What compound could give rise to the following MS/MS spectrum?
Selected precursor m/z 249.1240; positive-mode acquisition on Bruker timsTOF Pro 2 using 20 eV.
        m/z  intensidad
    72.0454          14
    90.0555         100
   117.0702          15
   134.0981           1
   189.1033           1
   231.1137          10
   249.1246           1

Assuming [M+H]+, subtracting the adduct gives 249.1240 - 1.0073 = 248.1167 Da for the neutral.
Neutral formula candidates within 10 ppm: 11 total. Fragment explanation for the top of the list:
C10H17FN2O4 -2.1 ppm, 89%
C13H16N2O3 +2.5 ppm, 100%
C8H17ClN6O +6.0 ppm, 88%
C7H17N6O2P +6.7 ppm, 100%
Candidate C13H16N2O3 preferred (+2.5 ppm, RDBE 7); candidates such as C7H17N6O2P achieve the same coverage only with more heteroatom kinds.
Fragment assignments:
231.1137 C13H15N2O2+, loss of water (H2O)
117.0702 C9H9+, loss of C4H8N2O3
90.0555 C3H8NO2+, loss of C10H9NO
72.0454 C3H6NO+, loss of C10H11NO2
Which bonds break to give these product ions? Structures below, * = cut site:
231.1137 *C(=O)CCNC(=O)NC1Cc2ccccc2C1
117.0702 *C1Cc2ccccc2C1
90.0555 *NCCC(=O)O
Solution: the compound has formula C13H16N2O3 and SMILES O=C(O)CCNC(=O)NC1Cc2ccccc2C1.
